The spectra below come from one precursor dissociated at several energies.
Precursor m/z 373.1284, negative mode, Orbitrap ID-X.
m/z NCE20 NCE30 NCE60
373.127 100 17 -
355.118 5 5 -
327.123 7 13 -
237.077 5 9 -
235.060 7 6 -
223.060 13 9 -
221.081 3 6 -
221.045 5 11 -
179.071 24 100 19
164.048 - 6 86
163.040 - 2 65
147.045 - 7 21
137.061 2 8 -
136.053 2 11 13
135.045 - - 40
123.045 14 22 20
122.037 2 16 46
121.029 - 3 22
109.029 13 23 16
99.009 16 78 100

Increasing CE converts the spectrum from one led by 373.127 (C20H21O7-) to one led by 99.009 (C4H3O3-).
adduct	[M-H]-
formula	C20H22O7
smiles	c1(OC)cc(CC2(O)C(=O)OCC2Cc2ccc(O)c(OC)c2)ccc1O
